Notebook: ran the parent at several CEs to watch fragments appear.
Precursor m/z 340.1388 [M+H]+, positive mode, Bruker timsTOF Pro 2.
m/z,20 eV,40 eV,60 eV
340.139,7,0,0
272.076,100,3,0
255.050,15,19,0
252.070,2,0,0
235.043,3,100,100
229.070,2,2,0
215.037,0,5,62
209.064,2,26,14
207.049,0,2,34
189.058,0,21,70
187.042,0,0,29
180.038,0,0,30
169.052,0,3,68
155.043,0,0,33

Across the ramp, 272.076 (C10H9F3N5O+) is the base peak at the low end and 235.043 (C10H5F2N4O+) at the high end.
{"formula": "C15H16F3N5O", "smiles": "CC1(NC(=O)Nc2ccn(-c3ncccc3C(F)(F)F)n2)CCC1"}
